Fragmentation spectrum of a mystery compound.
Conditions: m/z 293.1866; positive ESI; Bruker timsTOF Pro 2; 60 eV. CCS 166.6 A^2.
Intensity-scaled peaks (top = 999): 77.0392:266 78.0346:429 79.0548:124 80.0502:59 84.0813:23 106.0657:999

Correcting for [M+H]+, the parent compound comes out at 293.1866 - 1.0073 = 292.1793 Da.
Elemental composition C16H24N2O3 (+2.2 ppm, RDBE 6), picked from 13 formulas within 10 ppm.
The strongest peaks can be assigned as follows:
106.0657 C7H8N+, loss of C9H17NO3
80.0502 C5H6N+, loss of C11H19NO3
79.0548 C6H7+, loss of C10H18N2O3
78.0346 C5H4N+, loss of C11H21NO3
77.0392 C6H5+, loss of C10H20N2O3
Candidate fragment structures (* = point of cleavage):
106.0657 *c1ncccc1CC
80.0502 *c1cccnc1*
78.0346 *c1cccnc1*
Hence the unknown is COCC1CN(C(=O)c2ncccc2CC)CC(C)(C)O1, corresponding to C16H24N2O3.
